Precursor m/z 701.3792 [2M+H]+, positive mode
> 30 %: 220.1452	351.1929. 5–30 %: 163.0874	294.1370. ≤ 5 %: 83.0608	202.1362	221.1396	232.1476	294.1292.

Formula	C19H22N6O
Precursor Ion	C38H45N12O2+
Smiles	Cn1ccnc1C1C(CNc2cccnc2C#N)CCC(=O)N1C1CC1
Instrument	Bruker timsTOF Pro 2
Collision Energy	20/40/60 eV combined
Ccs	259.4
